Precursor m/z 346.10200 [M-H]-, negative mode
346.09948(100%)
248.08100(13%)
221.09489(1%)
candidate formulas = C20H17N3OS (+0.1 ppm), C8H17F3N7O3P (+2.9 ppm), C17H18FN3O2S (-3.2 ppm), C22H18ClNO (+4.6 ppm), C13H14FN9S (+4.6 ppm); 40 CHNOPSFCl formulas within 5 ppm
formula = C20H17N3OS
groups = amide, benzene ring, thiophene, imidazole
smiles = Cc1ccc2nc(-c3ccc(NC(=O)Cc4cccs4)cc3)[nH]c2c1
instrument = Orbitrap ID-X
collision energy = NCE 20
